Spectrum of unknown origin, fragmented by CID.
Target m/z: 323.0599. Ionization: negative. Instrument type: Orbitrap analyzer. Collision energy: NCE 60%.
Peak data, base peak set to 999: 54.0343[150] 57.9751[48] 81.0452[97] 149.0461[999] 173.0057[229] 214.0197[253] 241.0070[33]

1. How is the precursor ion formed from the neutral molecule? [M-H]-
2. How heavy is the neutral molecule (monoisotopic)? 324.0681
3. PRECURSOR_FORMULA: C16H11N4O2S-
4. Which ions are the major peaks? 241.0070 C12H5N2O2S-; 214.0197 C11H6N2OS-; 81.0452 C4H5N2-
5. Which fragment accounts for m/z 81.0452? C4H5N2-
6. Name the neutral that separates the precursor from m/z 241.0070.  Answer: C4H6N2
7. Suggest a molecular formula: C16H12N4O2S
8. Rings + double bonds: 13
9. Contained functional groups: amide, benzene ring, furan, pyrazole, thiazole
10. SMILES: Cn1nccc1C(=O)Nc1nc(-c2cc3ccccc3o2)cs1
